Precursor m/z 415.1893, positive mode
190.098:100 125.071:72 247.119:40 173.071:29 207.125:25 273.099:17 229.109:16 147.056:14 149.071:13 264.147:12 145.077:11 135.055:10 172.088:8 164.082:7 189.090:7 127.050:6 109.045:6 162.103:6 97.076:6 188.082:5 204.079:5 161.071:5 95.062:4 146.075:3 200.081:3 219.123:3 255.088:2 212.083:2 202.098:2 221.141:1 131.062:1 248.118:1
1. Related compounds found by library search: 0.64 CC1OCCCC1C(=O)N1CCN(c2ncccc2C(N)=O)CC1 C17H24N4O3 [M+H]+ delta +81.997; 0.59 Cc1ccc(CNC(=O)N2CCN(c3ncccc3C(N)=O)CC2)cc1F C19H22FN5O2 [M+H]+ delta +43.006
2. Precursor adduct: [M+H]+
3. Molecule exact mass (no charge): 414.1816
4. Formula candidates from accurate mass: C19H30N2O6S (-1.0 ppm), C20H23FN6O3 (+1.1 ppm), C16H31FN2O7S (-3.8 ppm), C12H28ClFN10OS (-5.0 ppm), C17H35O7PS (-5.0 ppm); 125 CHNOPSFCl formulas within 10 ppm
5. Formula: C20H23FN6O3
6. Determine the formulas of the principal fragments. 273.099 C13H13N4O3+; 247.119 C12H15N4O2+; 229.109 C12H13N4O+; 190.098 C10H12N3O+; 173.071 C10H9N2O+; 149.071 C8H9N2O+; 147.056 C8H7N2O+; 125.071 C6H9N2O+
7. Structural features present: amide, urea, benzene ring, pyridine, piperazine, aryl fluoride
8. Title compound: 2-{4-[2-({[(4-fluorophenyl)methyl]carbamoyl}amino)acetyl]piperazin-1-yl}pyridine-3-carboxamide
9. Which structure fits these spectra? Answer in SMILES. NC(=O)c1cccnc1N1CCN(C(=O)CNC(=O)NCc2ccc(F)cc2)CC1
10. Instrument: Bruker timsTOF Pro 2
11. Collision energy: 40 eV
12. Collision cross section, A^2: 191.0
